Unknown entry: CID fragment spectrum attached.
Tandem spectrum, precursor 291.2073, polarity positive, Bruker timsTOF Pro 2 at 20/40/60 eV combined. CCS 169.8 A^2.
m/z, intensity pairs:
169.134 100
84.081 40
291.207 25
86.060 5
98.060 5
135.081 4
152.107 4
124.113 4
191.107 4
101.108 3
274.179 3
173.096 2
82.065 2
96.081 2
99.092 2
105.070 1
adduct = [M+H]+
formula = C17H26N2O2
smiles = Cc1ccc(OCCCC(=O)N2CCCC(N)C2)cc1C
